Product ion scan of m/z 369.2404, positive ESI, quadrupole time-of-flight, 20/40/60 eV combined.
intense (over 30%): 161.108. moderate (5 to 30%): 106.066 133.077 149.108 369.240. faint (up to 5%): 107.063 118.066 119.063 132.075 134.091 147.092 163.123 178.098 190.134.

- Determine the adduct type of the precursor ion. [M+H]+
- Neutral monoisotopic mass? 368.2325
- Report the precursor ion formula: C20H29N6O+
- Major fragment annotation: 161.108 C10H13N2+; 149.108 C9H13N2+; 133.077 C8H9N2+
- Assign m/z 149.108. C9H13N2+
- Which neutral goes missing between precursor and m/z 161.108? C10H16N4O
- Determine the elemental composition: C20H28N6O
- double_bond_equivalents: 10
- Substructure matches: lactam, secondary amine, aniline nitrogen, pyridine, pyrrolidine, pyrazole
- In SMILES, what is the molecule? CN1C(=O)CC(CNCc2ccc(N3CCCC3)nc2)C1c1cnn(C)c1
